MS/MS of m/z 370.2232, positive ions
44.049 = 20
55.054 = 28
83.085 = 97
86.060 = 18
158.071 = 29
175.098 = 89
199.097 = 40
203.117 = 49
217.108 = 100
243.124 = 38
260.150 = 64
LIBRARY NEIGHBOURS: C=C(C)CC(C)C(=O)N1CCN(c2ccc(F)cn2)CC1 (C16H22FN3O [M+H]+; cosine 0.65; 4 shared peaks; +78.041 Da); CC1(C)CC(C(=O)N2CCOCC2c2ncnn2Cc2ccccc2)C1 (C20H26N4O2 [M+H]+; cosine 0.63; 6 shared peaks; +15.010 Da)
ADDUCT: [M+H]+
FORMULA: C20H27N5O2
GROUPS: amide; pyridine; imidazole
SMILES: CC(CC(=O)NCc1cccnc1-n1ccnc1)NC(=O)C1CCCCC1
INSTRUMENT: Orbitrap ID-X
COLLISION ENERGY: NCE 45%
